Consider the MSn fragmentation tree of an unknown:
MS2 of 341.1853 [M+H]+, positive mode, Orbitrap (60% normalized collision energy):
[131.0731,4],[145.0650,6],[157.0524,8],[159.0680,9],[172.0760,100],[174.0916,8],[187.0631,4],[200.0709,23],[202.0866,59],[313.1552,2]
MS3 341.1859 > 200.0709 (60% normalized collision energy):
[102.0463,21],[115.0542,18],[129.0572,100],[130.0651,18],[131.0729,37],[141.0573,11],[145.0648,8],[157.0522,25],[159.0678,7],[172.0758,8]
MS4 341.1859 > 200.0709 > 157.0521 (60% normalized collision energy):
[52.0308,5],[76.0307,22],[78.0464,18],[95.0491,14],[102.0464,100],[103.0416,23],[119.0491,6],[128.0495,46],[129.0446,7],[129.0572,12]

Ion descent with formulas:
C20H25N2O3+ -(C8H15NO)-> C12H10NO2+ -(C2H3O)-> C10H7NO+
1. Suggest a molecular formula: C20H24N2O3
2. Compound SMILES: COc1ccc2nc(C)c(C(=O)N3CCOCC4(CCC4)C3)cc2c1
